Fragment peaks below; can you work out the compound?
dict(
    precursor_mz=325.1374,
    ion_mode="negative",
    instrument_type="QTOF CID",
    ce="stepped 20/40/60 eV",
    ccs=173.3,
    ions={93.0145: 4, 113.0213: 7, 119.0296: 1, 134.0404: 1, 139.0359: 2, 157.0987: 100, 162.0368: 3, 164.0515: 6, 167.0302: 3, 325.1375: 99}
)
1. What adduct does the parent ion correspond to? [M-H]-
2. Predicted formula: C16H20F2N2O3
3. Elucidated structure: CC1(NCC(=O)O)CCN(C(=O)CCc2cc(F)ccc2F)C1
4. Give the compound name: 2-({1-[3-(2,5-difluorophenyl)propanoyl]-3-methylpyrrolidin-3-yl}amino)acetic acid
